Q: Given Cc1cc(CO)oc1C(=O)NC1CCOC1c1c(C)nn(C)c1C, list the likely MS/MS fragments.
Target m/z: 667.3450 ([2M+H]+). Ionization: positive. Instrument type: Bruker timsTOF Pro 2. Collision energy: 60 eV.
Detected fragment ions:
mz,intensity,formula
179.1164,20,
178.1383,11,
141.0435,11,
139.0386,100,
